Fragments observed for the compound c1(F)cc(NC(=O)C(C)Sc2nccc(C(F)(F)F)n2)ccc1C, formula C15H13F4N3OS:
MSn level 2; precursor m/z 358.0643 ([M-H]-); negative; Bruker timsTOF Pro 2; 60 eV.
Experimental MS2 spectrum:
+++ (over 30%): 68.9970	149.0524	178.9911	270.0662 | ++ (5 to 30%): 65.0148	65.0172	100.0033	141.0155
